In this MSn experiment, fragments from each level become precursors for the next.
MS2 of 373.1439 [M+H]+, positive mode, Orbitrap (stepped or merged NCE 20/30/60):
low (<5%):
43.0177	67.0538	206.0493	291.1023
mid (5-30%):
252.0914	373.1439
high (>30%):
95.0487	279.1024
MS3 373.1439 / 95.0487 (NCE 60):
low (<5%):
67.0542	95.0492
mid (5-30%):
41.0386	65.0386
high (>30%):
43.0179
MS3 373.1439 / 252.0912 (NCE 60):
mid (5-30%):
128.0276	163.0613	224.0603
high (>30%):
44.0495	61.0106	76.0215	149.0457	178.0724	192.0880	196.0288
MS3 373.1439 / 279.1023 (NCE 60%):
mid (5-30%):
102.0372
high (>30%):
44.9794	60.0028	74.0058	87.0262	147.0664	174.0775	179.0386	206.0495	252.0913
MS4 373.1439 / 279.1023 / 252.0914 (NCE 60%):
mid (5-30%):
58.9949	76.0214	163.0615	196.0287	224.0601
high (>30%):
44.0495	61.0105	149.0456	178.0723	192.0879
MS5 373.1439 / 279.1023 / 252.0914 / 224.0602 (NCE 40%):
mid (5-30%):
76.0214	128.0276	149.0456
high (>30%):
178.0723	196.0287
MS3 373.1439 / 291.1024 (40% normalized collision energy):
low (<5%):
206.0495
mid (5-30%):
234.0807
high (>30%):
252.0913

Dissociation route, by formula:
C17H21N6O2S+, minus C11H14N6OS gives C6H7O+
C17H21N6O2S+, minus C6H6O gives C11H15N6OS+, minus CHN gives C10H14N5OS+, minus C2H4 gives C8H10N5OS+
C17H21N6O2S+, minus C5H6O gives C12H15N6OS+
{"formula": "C17H20N6O2S", "smiles": "c1cc(CNC(=O)c2nc(N3CCSCC3)c3cnn(C)c3n2)oc1C", "name": "1-METHYL-N-[(5-METHYLFURAN-2-YL)METHYL]-4-(THIOMORPHOLIN-4-YL)-1H-PYRAZOLO[3,4-D]PYRIMIDINE-6-CARBOXAMIDE"}
